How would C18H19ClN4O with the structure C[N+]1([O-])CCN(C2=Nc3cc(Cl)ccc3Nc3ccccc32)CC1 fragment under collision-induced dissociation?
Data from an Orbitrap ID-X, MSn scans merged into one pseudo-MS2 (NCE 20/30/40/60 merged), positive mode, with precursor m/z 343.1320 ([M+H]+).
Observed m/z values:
less abundant, 5-30%: 99.0916, 154.0651, 164.0495, 207.0793, 227.0373, 299.1062
abundant, above 30% of base peak: 181.0761, 192.0682, 208.0871, 243.0559, 244.0637, 256.0637
